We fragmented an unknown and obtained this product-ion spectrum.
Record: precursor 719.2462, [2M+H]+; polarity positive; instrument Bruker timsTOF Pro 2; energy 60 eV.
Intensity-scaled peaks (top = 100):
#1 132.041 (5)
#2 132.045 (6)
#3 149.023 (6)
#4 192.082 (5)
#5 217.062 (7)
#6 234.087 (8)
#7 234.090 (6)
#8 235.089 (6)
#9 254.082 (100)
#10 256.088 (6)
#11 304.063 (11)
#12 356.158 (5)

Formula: C19H21NO4S
Smiles: N(C(=O)c1ccc(C(=O)O)cc1)c1cccc(CS(=O)C(C)(C)C)c1
